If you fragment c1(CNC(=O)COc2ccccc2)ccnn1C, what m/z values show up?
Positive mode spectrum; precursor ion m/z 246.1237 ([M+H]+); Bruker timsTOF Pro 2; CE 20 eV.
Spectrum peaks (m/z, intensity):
83.0606 = 37 C4H7N2+
95.0607 = 100 C5H7N2+
107.0494 = 3 C7H7O+
110.0717 = 11 C5H8N3+
123.0556 = 4 C6H7N2O+
153.0899 = 14
164.0707 = 3 C9H10NO2+
246.1239 = 89 C13H16N3O2+
